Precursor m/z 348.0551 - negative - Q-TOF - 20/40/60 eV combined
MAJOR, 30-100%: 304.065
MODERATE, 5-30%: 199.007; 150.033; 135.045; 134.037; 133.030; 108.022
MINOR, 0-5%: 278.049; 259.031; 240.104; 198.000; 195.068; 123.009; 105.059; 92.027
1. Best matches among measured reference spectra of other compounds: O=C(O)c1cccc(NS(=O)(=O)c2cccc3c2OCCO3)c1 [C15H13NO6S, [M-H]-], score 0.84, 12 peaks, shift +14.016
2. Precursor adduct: [M-H]-
3. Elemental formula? C16H15NO6S
4. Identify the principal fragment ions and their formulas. 304.065 C15H14NO4S-; 199.007 C8H7O4S-; 135.045 C8H7O2-; 134.037 C8H6O2-; 133.030 C8H5O2-; 108.022 C6H4O2-
5. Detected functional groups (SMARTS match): carboxylic acid; aniline nitrogen; sulfonamide; benzene ring
6. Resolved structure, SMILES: O=C(O)Cc1cccc(NS(=O)(=O)c2cccc3c2OCCO3)c1
